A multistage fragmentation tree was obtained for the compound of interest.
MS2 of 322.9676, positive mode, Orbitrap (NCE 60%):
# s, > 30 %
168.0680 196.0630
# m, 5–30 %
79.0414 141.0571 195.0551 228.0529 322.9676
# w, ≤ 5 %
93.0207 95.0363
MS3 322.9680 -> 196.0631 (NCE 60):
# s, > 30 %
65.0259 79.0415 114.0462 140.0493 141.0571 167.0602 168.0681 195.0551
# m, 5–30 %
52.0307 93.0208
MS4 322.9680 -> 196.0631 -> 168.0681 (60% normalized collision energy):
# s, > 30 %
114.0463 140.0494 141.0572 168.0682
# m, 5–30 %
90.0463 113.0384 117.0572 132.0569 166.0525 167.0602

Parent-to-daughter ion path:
C12H8IN2O+ -(I)-> C12H8N2O+ -(CO)-> C11H8N2+
adduct: [M+H]+
formula: C12H7IN2O
smiles: Ic1ccc(-c2nc3ncccc3o2)cc1
